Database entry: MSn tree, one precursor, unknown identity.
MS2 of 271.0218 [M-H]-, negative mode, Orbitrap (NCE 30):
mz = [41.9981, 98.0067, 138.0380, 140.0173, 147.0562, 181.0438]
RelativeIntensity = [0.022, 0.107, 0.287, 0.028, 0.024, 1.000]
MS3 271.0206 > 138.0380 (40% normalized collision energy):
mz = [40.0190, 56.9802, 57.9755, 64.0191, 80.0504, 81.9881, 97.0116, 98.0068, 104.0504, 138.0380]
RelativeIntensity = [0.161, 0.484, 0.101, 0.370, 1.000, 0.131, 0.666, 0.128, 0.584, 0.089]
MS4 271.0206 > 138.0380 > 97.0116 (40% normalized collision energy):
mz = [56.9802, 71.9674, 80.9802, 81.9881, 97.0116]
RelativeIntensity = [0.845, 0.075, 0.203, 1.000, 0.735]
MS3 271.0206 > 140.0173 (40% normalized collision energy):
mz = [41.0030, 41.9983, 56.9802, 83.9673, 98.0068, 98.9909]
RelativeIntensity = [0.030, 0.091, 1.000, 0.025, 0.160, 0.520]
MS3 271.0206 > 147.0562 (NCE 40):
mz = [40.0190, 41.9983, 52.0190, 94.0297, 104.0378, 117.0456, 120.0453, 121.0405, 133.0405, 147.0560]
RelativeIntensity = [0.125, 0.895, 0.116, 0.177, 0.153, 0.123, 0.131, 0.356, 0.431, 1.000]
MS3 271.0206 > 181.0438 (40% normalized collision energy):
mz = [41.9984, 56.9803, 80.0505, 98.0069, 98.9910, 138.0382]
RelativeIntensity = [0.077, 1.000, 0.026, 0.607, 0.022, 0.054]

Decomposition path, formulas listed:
C10H11N2O3S2- -(C4H5NO2S)-> C6H6NOS-
C10H11N2O3S2- -(C2H2O2S)-> C8H9N2OS-
Which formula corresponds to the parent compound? C10H12N2O3S2. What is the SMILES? Cc1nc(C(=O)NC2(C(=O)O)CCSC2)cs1. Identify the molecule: 3-(2-Methylthiazole-4-carboxamido)tetrahydrothiophene-3-carboxylic acid.
